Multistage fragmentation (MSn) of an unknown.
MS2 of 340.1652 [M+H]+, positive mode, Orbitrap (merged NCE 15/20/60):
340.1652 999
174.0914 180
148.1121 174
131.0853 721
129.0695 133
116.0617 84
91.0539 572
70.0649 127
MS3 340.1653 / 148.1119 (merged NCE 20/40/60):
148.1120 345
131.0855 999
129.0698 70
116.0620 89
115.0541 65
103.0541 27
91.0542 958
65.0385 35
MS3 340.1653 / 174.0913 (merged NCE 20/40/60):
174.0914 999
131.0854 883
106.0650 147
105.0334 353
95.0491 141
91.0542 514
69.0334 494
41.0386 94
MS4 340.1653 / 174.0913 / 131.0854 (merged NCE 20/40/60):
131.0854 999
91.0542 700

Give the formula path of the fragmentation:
C19H22N3O3+, minus C9H8N2O3 gives C10H14N+
C19H22N3O3+, minus C8H10N2O2 gives C11H12NO+, minus CHNO gives C10H11+
{"formula": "C19H21N3O3", "smiles": "c1cccc(C2CCCN2C(=O)Nc2ccc(OCC(N)=O)cc2)c1"}
